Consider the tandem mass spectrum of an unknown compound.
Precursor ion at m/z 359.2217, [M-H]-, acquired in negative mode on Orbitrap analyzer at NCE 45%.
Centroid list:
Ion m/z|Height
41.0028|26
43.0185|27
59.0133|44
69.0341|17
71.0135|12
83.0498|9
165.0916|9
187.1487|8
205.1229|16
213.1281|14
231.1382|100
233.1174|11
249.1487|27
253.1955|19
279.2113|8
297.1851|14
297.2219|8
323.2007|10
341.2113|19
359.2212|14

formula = C22H32O4
smiles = CC#CCC(C)C(O)C=CC1C(O)CC2CC(=CCCCC(=O)O)CC21
name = Iloprost
